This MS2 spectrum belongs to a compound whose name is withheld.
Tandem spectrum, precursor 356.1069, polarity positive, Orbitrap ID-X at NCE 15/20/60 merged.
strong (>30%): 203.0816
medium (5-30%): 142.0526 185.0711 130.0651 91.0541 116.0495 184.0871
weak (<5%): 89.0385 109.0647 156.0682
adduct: [M+H]+
formula: C18H17N3O3S
groups: amide; sulfonamide; benzene ring; pyrazole
smiles: c1(C)ccc(S(=O)(=O)NC(=O)c2cc(C)n(-c3ccccc3)n2)cc1
